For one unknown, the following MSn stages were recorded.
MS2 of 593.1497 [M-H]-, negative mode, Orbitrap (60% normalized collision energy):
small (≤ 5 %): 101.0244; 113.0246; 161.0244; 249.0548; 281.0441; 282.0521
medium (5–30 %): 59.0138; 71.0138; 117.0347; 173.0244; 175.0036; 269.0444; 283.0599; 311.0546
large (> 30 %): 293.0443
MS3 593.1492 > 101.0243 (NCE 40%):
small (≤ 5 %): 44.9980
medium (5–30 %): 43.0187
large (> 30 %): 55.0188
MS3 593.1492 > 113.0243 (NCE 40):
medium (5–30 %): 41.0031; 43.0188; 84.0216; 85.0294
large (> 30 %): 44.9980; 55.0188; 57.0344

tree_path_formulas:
C27H29O15- -(C23H24O12)-> C4H5O3-
C27H29O15- -(C22H24O12)-> C5H5O3-
FORMULA: C27H30O15
CLASS: Flavonoid glycosides
SMILES: O=c1cc(-c2ccc(O)cc2)oc2c(C3OC(CO)C(O)C(O)C3OC3OC(CO)C(O)C(O)C3O)c(O)cc(O)c12
